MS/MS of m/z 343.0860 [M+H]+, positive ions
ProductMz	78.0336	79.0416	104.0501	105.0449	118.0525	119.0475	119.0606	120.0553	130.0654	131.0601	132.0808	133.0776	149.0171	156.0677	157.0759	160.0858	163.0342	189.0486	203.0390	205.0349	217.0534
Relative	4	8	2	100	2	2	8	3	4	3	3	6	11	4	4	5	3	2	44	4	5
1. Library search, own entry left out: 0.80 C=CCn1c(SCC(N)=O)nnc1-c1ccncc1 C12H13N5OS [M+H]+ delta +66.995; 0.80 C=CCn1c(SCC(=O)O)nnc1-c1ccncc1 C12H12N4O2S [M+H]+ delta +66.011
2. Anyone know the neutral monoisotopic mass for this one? 342.0787
3. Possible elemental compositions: C16H14N4O3S (+0.2 ppm), C11H21Cl2N4O2P (+2.4 ppm), C13H16Cl2N6O (+7.2 ppm), C18H12F2N2O3 (-8.4 ppm); 101 CHNOPSFCl formulas within 10 ppm
4. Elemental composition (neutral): C16H14N4O3S
5. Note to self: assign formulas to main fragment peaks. 217.0534 C10H9N4S+, 203.0390 C9H7N4S+, 79.0416 C5H5N+, 78.0336 C5H4N+
6. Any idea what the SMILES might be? C=CCn1c(SCc2cc(=O)c(O)co2)nnc1-c1ccncc1
7. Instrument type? Bruker timsTOF Pro 2
8. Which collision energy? 60 eV
9. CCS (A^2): 179.0
